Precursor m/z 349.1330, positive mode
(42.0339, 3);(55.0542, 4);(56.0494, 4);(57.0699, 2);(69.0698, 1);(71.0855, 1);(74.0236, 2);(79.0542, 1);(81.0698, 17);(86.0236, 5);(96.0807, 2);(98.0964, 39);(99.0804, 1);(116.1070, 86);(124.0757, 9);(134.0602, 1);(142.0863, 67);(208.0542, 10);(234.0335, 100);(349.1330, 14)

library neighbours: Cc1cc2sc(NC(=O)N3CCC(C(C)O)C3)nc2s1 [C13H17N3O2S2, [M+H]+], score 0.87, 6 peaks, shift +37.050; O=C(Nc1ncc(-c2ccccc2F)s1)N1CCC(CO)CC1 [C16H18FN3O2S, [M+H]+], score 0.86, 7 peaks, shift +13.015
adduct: [M+H]+
neutral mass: 348.1256
formula: C16H20N4O3S
fragments: 234.0335 C10H8N3O2S+, 142.0863 C7H12NO2+, 116.1070 C6H14NO+, 98.0964 C6H12N+, 81.0698 C6H9+
smiles: c1cc(-c2nnc(NC(=O)N3CC(O)C(C)(C)C3)s2)ccc1OC
instrument: Orbitrap ID-X
collision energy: 30% (normalized)
